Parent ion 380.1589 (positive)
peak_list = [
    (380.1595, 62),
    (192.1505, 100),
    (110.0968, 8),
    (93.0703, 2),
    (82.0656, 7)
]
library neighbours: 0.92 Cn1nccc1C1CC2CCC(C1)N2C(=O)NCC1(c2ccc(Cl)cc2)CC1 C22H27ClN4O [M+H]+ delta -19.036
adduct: [M+H]+
neutral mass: 379.1508
formula: C19H20F3N3O2
name: 2-[3-(1-methyl-1H-pyrazol-5-yl)-8-azabicyclo[3.2.1]octane-8-carbonyl]-5-(trifluoromethyl)phenol
smiles: Cn1nccc1C1CC2CCC(C1)N2C(=O)c1ccc(C(F)(F)F)cc1O
instrument: Bruker timsTOF Pro 2
collision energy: stepped 20/40/60 eV
ccs: 189.4
